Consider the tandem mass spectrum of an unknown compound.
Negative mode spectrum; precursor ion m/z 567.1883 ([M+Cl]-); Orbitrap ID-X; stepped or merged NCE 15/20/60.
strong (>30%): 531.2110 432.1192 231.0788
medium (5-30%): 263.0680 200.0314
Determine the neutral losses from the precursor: ClH (hydrogen chloride) to 531.2110
Q: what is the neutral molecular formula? C29H27F3N6O
Annotated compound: Ponatinib
Any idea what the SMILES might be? Cc1ccc(C(=O)Nc2ccc(CN3CCN(C)CC3)c(C(F)(F)F)c2)cc1C#Cc1cnc2cccnn12
